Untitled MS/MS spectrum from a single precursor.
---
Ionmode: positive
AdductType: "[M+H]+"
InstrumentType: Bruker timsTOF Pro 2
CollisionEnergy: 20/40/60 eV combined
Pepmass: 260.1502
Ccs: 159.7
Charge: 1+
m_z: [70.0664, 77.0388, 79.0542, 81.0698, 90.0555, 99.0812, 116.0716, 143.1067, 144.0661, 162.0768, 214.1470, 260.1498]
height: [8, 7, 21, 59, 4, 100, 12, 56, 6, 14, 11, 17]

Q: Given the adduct [M+H]+, what is the neutral mass? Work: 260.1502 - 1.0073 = 259.1429 Da.
Accurate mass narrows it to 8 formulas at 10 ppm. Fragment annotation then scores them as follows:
C13H17N5O -1.5 ppm, 89%
C12H21NO5 +3.7 ppm, 98%
C10H18FN5O2 -5.9 ppm, 95%
C11H22N3O2P -7.9 ppm, 93%
C12H22ClN3O -8.6 ppm, 82%
Tied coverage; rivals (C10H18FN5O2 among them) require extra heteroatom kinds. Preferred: C12H21NO5, +3.7 ppm, RDBE 3.
Candidate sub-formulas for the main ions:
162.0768 C6H12NO4+, loss of C6H10O
143.1067 C8H15O2+, loss of C4H7NO3
99.0812 C6H11O+, loss of C6H11NO4
81.0698 C6H9+, loss of C6H13NO5
79.0542 C6H7+, loss of C6H15NO5
Give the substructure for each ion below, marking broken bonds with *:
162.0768 *OC(C)C(=O)NC(C)C(=O)O
143.1067 *C(C)OCC1CCCCO1
99.0812 *CC1CCCCO1
Verdict: C1CCOC(COC(C)C(=O)NC(C)C(=O)O)C1 (formula C12H21NO5).
